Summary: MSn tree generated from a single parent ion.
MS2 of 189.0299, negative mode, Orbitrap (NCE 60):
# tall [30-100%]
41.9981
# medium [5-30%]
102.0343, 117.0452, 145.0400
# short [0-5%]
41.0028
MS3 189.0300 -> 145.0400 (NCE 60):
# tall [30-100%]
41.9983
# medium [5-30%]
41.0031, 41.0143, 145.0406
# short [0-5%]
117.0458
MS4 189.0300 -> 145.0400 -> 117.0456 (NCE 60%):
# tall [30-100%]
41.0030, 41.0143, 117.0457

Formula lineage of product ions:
C9H5N2O3- -(CO2)-> C8H5N2O- -(CO)-> C7H5N2-
Adduct	[M-H]-
Formula	C9H6N2O3
Smiles	O=C(O)c1n[nH]c(=O)c2ccccc12
